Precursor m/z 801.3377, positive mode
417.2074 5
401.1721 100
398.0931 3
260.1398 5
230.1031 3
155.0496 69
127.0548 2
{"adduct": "[2M+H]+", "formula": "C22H20N6O2", "smiles": "N1(C(=O)c2cnc3[nH]nnc3c2)CCCC(NC(=O)c2ccc3ccccc3c2)C1", "name": "N-(1-{3H-[1,2,3]triazolo[4,5-b]pyridine-6-carbonyl}piperidin-3-yl)naphthalene-2-carboxamide", "instrument": "Bruker timsTOF Pro 2", "collision_energy": "stepped 20/40/60 eV", "ccs": "279.6"}
